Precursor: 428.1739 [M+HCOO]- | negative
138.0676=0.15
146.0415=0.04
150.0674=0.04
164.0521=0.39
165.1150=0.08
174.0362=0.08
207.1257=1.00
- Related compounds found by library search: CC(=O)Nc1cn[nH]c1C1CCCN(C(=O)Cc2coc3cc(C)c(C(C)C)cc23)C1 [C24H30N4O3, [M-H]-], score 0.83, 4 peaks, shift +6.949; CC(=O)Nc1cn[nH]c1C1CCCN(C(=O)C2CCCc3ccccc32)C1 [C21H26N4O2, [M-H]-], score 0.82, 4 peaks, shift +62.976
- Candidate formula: C20H22FN5O2
- Annotated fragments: 207.1257 C10H15N4O-, 174.0362 C10H5FNO-, 165.1150 C8H13N4-, 150.0674 C7H8N3O-, 146.0415 C9H5FN-, 138.0676 C6H8N3O-
- Which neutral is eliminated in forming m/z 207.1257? C11H8FNO3
- What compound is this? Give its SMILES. CC(=O)Nc1cn[nH]c1C1CCCN(C(=O)Cc2c[nH]c3cc(F)ccc23)C1
- MS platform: Orbitrap ID-X
- Energy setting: NCE 60
